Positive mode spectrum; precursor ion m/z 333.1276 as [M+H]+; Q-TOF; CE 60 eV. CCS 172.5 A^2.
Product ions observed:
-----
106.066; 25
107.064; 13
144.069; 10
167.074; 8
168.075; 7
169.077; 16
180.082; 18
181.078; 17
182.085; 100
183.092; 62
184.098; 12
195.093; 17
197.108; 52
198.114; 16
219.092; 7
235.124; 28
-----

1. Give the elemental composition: C17H20N2O3S
2. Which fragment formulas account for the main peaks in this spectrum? 235.124 C16H15N2+, 197.108 C13H13N2+, 183.092 C12H11N2+
3. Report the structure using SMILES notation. CC(C(=O)Nc1ccccc1N(C)c1ccccc1)S(C)(=O)=O
